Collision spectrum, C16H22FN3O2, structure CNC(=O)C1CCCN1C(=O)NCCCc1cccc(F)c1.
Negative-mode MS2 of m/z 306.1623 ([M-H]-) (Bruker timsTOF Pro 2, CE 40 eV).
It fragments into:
Mass | intensity | ion
99.055 | 8 | C4H7N2O-
125.071 | 15 | C6H9N2O-
125.073 | 6 | 
127.088 | 100 | C6H11N2O-
